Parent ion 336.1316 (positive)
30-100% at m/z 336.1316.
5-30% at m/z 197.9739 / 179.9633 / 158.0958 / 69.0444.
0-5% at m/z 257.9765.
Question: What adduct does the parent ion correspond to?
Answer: [M+Na]+
Question: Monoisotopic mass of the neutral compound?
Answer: 313.1426
Question: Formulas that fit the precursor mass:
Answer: C17H19N3O3 (-0.8 ppm), C13H23F3NO2P (+1.7 ppm), C9H21ClFN7O2 (-1.8 ppm); 18 CHNOPSFCl formulas within 5 ppm
Question: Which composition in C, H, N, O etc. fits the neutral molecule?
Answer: C17H19N3O3
Question: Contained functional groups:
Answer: amide; lactam; pyridine; piperidine; furan
Question: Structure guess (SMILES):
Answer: O=C(c1cc2ncccc2o1)N1CCCC(N2CCCC2=O)C1
Question: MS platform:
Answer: Orbitrap ID-X
Question: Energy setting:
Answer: stepped or merged NCE 20/30/60
